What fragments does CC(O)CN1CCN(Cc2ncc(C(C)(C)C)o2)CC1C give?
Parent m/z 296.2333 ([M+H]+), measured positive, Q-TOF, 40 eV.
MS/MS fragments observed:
MZ: 171.1498, 156.1262, 112.0997, 111.0922, 100.0760, 96.0809, 72.0810, 128.1076, 70.0653, 84.0811, 98.0962, 113.1071
Relative intensity: 100, 61, 36, 30, 20, 15, 12, 10, 10, 8, 8, 7
label: C9H19N2O+, C8H16N2O+, C6H12N2+, C6H11N2+, C5H10NO+, C6H10N+, C4H10N+, C7H14NO+, C4H8N+, C5H10N+, C6H12N+, C6H13N2+
Collision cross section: 177.2
